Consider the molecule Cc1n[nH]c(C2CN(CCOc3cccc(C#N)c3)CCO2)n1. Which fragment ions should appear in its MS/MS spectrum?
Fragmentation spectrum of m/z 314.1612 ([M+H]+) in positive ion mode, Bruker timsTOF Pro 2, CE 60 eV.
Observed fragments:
70.065:24[C4H8N+] 75.023:12[C6H3+] 89.039:11[C7H5+] 91.054:100[C7H7+] 97.064:30[C6H9O+] 98.071:23[C4H8N3+] 101.039:20[C8H5+] 102.035:78[C7H4N+] 110.072:32[C5H8N3+] 116.050:83[C8H6N+] 117.058:37[C8H7N+] 118.066:54[C8H8N+] 119.050:13[C8H7O+] 128.050:26[C9H6N+] 137.082:24[C6H9N4+] 146.061:16[C9H8NO+]
Ion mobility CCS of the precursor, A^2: 173.5
